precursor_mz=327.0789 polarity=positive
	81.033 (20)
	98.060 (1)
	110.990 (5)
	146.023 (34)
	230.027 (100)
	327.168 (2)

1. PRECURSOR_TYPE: [M+H]+
2. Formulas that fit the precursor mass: C17H14N2O3S (-2.7 ppm), C9H12F6N2O4 (+4.6 ppm), C25H10O (-4.7 ppm); 46 CHNOPSFCl formulas within 5 ppm
3. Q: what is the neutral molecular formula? C17H14N2O3S
4. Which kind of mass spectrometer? Orbitrap ID-X
5. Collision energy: NCE 30%
